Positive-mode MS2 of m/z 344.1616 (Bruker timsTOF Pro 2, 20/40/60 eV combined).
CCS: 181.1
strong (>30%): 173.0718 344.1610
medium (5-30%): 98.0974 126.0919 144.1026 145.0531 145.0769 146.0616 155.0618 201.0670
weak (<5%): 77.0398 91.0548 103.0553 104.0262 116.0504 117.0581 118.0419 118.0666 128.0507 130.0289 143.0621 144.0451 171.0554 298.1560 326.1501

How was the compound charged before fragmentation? [M+H]+. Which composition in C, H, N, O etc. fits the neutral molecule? C18H21N3O4. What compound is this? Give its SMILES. CC1CC(C(=O)O)CN(C(=O)Cc2nn(C)c(=O)c3ccccc23)C1.
